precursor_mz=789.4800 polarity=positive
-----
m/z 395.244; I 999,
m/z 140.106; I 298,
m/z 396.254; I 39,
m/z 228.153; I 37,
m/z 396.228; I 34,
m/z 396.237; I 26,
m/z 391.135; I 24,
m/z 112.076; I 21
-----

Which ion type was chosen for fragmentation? [2M+H]+. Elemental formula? C23H30N4O2. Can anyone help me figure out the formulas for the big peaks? 395.244 C23H31N4O2+; 140.106 C8H14NO+. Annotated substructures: amide; tertiary amine; benzene ring; morpholine; imidazole. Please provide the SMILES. c1ccccc1CCn1cnc2c1CCN(C(=O)C1(N3CCOCC3)CCC1)C2. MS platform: Bruker timsTOF Pro 2. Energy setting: 40 eV. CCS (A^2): 276.1.
